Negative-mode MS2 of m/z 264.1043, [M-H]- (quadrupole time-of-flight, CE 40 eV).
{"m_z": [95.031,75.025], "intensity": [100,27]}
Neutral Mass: 265.1114
Candidate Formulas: C14H16FNO3 (+0.6 ppm), C11H21Cl2N3 (+1.2 ppm), C11H17F2NO4 (-3.7 ppm), C17H15NO2 (+4.9 ppm); 17 CHNOPSFCl formulas within 10 ppm
Formula: C14H16FNO3
Precursor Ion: C14H15FNO3-
Smiles: CC(CN(C(=O)c1ccccc1F)C1CC1)C(=O)O
